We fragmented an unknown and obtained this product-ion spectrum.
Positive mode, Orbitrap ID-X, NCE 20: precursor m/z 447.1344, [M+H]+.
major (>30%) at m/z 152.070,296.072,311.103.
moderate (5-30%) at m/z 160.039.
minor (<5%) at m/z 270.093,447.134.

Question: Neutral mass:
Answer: 446.1278
Question: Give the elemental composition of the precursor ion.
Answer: C25H20FN2O5+
Question: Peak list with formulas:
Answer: 311.103 C17H15N2O4+, 296.072 C17H11FNO3+, 270.093 C16H13FNO2+, 160.039 C9H6NO2+, 152.070 C8H10NO2+
Question: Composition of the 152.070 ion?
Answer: C8H10NO2+
Question: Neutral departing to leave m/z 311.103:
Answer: C8H5FO
Question: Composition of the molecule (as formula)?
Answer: C25H19FN2O5
Question: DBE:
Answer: 17
Question: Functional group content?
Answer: amide; benzene ring; furan; aryl fluoride
Question: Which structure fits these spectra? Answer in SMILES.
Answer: c1c(NC(=O)c2oc3ccccc3c2NC(=O)Cc2ccc(F)cc2)ccc2c1OCCO2
